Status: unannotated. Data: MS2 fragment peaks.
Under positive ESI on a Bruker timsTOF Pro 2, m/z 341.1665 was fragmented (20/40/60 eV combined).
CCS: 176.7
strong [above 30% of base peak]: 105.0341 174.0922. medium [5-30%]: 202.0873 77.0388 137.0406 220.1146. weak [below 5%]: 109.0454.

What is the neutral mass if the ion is [M+H]+? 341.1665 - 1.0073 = 340.1592 Da.
Formula: C20H21FN2O2, +1.5 ppm, RDBE 11 (one of 47 candidates at 10 ppm).
Consistent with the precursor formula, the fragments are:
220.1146 C13H15FNO+, loss of C7H7NO
202.0873 C12H12NO2+, loss of C8H10FN
109.0454 C7H6F+, loss of C13H16N2O2; fluorobenzyl
77.0388 C6H5+, loss of C14H17FN2O2; phenyl
Bond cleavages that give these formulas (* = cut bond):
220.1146 *CCCC(*)C(=O)NCCc1cccc(F)c1
202.0873 *C(=O)C1CCCN1C(=O)c1ccccc1
109.0454 *Cc1cccc(F)c1
77.0388 *c1ccccc1
The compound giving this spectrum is 1-benzoyl-N-[2-(3-fluorophenyl)ethyl]pyrrolidine-2-carboxamide, C20H21FN2O2, SMILES O=C(NCCc1cccc(F)c1)C1CCCN1C(=O)c1ccccc1.
